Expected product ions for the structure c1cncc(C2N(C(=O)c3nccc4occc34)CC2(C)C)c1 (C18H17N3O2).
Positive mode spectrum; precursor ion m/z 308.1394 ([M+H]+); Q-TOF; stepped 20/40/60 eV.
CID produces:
118.0296 [1.000] [C7H4NO+],
175.0511 [0.724] [C9H7N2O2+],
134.0973 [0.344] [C9H12N+],
146.0245 [0.276] [C8H4NO2+],
90.0346 [0.074] [C6H4N+],
308.1398 [0.041] [C18H18N3O2+],
106.0654 [0.024],
131.0733 [0.023] [C9H9N+]
